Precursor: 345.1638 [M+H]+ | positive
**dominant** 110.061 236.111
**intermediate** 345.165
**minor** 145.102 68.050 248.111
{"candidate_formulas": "C11H26ClFN6OS (+1.1 ppm), C19H24N2O2S (+2.0 ppm), C9H25FN8OS2 (-3.4 ppm); 64 CHNOPSFCl formulas within 10 ppm", "formula": "C19H24N2O2S", "rdbe": "9", "groups": "amide; thioether; benzene ring", "smiles": "Cc1noc(C)c1CSCC(=O)NCC1(c2ccccc2)CCC1", "instrument": "Bruker timsTOF Pro 2", "collision_energy": "20 eV", "ccs": "176.7"}
